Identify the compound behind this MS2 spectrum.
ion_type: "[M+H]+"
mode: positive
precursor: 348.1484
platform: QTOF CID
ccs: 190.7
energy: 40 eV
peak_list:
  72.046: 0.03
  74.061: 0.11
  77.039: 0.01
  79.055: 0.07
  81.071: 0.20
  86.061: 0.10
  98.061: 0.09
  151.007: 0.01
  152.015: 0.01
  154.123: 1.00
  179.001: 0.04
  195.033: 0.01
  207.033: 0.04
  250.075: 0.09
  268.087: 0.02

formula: C18H22ClN3O2
smiles: N#Cc1ccc(NC(=O)CCN2CCOCC23CCCC3)cc1Cl
